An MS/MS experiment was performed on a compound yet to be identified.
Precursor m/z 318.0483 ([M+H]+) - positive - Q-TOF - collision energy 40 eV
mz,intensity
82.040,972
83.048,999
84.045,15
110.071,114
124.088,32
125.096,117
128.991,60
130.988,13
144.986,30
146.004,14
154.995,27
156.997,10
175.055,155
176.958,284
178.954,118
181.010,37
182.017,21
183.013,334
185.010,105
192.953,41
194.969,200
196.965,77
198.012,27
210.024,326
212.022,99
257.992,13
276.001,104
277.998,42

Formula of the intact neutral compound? C12H13ClFN3O2S
Annotated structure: n1c(NS(=O)(=O)c2ccc(F)cc2Cl)ccn1C(C)C
